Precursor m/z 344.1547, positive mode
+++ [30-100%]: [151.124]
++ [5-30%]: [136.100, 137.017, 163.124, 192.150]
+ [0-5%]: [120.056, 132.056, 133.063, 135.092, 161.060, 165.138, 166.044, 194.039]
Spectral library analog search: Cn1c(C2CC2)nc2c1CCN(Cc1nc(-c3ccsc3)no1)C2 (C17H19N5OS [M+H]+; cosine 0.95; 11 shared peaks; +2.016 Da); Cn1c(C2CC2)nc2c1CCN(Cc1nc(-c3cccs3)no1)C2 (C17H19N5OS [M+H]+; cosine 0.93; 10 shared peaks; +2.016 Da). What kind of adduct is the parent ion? [M+H]+. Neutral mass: 343.1467. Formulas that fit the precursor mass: C14H28ClFNO3P (-1.5 ppm), C17H21N5OS (+2.2 ppm), C13H21N5O6 (-5.1 ppm), C11H24Cl2FN7 (+5.8 ppm), C12H27FN3O3PS (-6.0 ppm); 49 CHNOPSFCl formulas within 10 ppm. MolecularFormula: C17H21N5OS. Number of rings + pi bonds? 10. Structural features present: tertiary amine, thiophene, imidazole. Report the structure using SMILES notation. CC(C)c1nc2c(n1C)CCN(Cc1nc(-c3ccsc3)no1)C2. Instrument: Bruker timsTOF Pro 2. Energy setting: 40 eV. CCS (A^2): 172.2.
